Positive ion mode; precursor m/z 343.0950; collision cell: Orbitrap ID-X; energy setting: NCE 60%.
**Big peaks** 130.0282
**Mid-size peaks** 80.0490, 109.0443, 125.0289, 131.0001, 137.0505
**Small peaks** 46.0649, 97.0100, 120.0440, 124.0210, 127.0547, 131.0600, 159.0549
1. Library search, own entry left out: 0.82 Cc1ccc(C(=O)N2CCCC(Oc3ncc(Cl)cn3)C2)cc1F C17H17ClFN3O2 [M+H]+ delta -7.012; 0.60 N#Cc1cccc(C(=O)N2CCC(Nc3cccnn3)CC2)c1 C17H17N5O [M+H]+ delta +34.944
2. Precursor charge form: [M+H]+
3. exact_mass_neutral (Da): 342.0884
4. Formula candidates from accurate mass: C17H15ClN4O2 (-1.8 ppm), C10H14F4N6OS (-2.5 ppm), C14H21ClF2O3S (+2.7 ppm), C10H11F5N6O2 (+4.0 ppm), C18H18N2OS2 (+4.9 ppm); 51 CHNOPSFCl formulas within 5 ppm
5. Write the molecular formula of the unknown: C17H15ClN4O2
6. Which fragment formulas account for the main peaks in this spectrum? 131.0001 C4H4ClN2O+, 130.0282 C8H4NO+, 80.0490 C5H6N+
7. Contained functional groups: amide; nitrile; benzene ring; piperidine; pyrimidine; aryl chloride
8. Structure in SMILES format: N#Cc1cccc(C(=O)N2CCC(Oc3ncc(Cl)cn3)CC2)c1
